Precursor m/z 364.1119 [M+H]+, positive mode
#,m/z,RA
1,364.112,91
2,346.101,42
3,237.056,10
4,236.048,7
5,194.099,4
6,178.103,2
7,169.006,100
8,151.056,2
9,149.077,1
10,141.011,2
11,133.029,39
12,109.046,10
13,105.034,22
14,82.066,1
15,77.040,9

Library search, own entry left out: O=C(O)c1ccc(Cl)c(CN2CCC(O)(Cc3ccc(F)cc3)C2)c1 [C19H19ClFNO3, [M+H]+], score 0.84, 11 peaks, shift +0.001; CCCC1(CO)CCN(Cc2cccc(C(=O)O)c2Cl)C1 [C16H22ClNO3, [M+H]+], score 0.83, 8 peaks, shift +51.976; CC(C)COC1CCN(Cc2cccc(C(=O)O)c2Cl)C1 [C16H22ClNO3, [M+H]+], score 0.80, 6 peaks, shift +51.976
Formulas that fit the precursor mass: C19H19ClFNO3 (+2.4 ppm), C14H19ClF5NO2 (+6.0 ppm), C17H19Cl2N5 (+7.9 ppm); 110 CHNOPSFCl formulas within 10 ppm
Elemental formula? C19H19ClFNO3
Informative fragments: 109.046 = fluorobenzyl
Connectivity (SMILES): O=C(O)c1cccc(CN2CCC(O)(Cc3ccc(F)cc3)C2)c1Cl
Instrument: Bruker timsTOF Pro 2
CE: 20/40/60 eV combined
Collision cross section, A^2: 183.0
